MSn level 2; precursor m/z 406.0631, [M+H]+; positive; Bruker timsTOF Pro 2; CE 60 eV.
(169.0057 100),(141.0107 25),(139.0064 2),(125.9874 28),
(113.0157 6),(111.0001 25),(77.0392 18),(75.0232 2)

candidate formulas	C14H23ClF2NO2PS2 (-1.5 ppm), C18H16ClN3O4S (+2.0 ppm), C17H16F4NO2PS (-4.3 ppm), C20H14ClF2NO4 (-5.2 ppm); 221 CHNOPSFCl formulas within 10 ppm
formula	C18H16ClN3O4S
precursor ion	C18H17ClN3O4S+
smiles	COc1ccc(C(=O)Nc2nc(-c3ccc(OC)c(OC)c3)ns2)cc1Cl
